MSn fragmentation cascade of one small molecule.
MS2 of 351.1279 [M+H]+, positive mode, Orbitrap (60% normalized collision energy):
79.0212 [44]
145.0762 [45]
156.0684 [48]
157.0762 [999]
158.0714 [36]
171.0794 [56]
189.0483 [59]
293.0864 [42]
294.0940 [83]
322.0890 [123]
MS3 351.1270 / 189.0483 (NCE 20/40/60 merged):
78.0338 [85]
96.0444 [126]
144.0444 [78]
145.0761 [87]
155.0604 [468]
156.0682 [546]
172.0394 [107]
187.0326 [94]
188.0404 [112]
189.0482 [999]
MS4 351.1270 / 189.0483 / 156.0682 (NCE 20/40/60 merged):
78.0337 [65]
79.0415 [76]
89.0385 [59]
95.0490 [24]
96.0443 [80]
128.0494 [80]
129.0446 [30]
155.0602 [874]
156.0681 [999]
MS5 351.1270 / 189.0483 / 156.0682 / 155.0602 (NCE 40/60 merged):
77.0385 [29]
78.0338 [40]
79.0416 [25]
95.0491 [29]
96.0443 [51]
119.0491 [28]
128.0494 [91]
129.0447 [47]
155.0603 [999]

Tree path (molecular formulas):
C19H19N4OS+, minus C9H10N2O gives C10H9N2S+, minus HS gives C10H8N2+, minus H gives C10H7N2+
1. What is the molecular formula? C19H18N4OS
2. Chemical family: Imidazopyridines
3. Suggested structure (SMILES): CCOc1ccc(Nc2nc(-c3c(C)nc4ccccn34)cs2)cc1
